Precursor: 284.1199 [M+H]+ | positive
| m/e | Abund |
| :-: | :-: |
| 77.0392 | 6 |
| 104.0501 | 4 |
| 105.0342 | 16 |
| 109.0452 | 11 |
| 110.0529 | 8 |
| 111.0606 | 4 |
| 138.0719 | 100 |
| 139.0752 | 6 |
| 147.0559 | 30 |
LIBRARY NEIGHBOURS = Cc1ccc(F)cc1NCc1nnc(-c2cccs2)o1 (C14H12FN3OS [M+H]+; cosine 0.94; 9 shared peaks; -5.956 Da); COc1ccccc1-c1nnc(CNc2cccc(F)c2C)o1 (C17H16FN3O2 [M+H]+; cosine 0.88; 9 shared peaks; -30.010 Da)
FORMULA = C16H14FN3O
RDBE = 11
GROUPS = aniline nitrogen, benzene ring, aryl fluoride
SMILES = Cc1ccc(NCc2nnc(-c3ccccc3)o2)cc1F
NAME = 3-fluoro-4-methyl-N-[(5-phenyl-1,3,4-oxadiazol-2-yl)methyl]aniline
INSTRUMENT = Bruker timsTOF Pro 2
COLLISION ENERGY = 40 eV
CCS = 167.2
